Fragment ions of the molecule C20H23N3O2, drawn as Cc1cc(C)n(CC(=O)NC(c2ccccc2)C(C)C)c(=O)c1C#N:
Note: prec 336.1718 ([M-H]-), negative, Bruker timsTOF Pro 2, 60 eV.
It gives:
146.049: 100
147.056: 48
104.051: 30
132.046: 23
161.072: 22
103.043: 19
145.041: 15
119.038: 15
159.056: 12
118.053: 6
133.053: 6
117.046: 3
89.015: 2
106.066: 2
118.065: 2
CCS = 182.0
